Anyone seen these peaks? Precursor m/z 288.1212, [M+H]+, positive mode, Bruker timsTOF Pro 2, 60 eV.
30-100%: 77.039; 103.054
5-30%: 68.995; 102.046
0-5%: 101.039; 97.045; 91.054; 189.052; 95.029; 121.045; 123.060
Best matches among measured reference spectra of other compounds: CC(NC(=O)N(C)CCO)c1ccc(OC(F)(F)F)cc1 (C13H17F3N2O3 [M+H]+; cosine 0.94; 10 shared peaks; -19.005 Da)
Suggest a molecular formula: C14H16F3NO2
Can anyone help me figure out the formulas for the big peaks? 103.054 C8H7+, 102.046 C8H6+, 77.039 C6H5+, 68.995 CF3+
What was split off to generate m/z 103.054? C6H10F3NO2
Enter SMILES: O=C(NCCc1ccc(OC(F)(F)F)cc1)C1CCC1
